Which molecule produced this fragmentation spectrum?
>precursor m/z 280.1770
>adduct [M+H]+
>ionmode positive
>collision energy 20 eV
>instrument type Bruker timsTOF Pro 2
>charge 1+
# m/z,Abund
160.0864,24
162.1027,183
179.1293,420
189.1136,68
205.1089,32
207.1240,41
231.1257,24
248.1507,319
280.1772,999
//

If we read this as [M+H]+, the neutral should be 280.1770 - 1.0073 = 279.1697 Da.
Candidates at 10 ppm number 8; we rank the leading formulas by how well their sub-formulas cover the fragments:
C13H21N5O2 +0.7 ppm, 98%
C11H26N3O3P -5.2 ppm, 81%
C12H25NO6 +5.5 ppm, 79%
C12H26ClN3O2 -5.8 ppm, 79%
C8H22ClN9 +3.8 ppm, 61%
Formula C13H21N5O2 matches the most product ion signal (+0.7 ppm, 6 rings plus double bonds).
Can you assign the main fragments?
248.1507 C12H18N5O+, loss of methanol (CH4O)
207.1240 C10H15N4O+, loss of C3H7NO
205.1089 C10H13N4O+, loss of C3H9NO
189.1136 C10H13N4+, loss of C3H9NO2
179.1293 C9H15N4+, loss of C4H7NO2
162.1027 C9H12N3+, loss of C4H10N2O2
Interpreted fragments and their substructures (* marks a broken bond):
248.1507 *CC(N)C(=O)NC1CCCN(c2cccnn2)C1
207.1240 *C(=O)NC1CCCN(c2cccnn2)C1
205.1089 *C(=O)NC1CCCN(c2cccnn2)C1
179.1293 *NC1CCCN(c2cccnn2)C1
Structure: N(C(=O)C(N)COC)C1CCCN(c2cccnn2)C1 (C13H21N5O2).
